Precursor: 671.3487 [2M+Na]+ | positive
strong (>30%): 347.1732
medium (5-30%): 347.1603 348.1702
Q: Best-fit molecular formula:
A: C16H20N8
Q: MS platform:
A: Bruker timsTOF Pro 2
Q: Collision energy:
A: stepped 20/40 eV
Q: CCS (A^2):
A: 254.2
